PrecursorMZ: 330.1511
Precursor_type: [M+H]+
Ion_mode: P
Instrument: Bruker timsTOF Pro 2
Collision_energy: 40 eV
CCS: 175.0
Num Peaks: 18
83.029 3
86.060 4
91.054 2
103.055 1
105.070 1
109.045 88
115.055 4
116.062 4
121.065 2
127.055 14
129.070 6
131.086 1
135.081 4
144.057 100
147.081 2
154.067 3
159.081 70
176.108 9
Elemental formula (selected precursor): C19H21FNO3+
What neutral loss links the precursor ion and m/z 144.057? C9H13FNO2
Molecular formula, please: C19H20FNO3
Candidate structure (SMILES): COc1cccc(C2CC(O)CN2C(=O)Cc2ccccc2F)c1
Assigned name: 2-(2-fluorophenyl)-1-[4-hydroxy-2-(3-methoxyphenyl)pyrrolidin-1-yl]ethan-1-one
